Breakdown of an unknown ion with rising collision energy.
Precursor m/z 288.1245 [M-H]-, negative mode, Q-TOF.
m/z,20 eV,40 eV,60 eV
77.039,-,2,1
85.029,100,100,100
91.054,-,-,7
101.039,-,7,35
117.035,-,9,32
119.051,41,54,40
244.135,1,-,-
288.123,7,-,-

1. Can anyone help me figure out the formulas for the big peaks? 119.051 C8H7O-, 117.035 C8H5O-, 101.039 C8H5-, 85.029 C4H5O2-
2. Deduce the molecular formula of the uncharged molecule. C16H19NO4
3. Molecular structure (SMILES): C1(C(=O)O)(C(=O)N2CC(C)OC(c3ccccc3)C2)CC1
4. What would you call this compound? 1-(2-methyl-6-phenylmorpholine-4-carbonyl)cyclopropane-1-carboxylic acid
